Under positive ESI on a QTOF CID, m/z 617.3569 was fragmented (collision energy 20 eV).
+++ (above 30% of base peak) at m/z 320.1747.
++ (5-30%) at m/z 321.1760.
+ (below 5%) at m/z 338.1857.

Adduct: [2M+Na]+
Formula: C18H23N3O
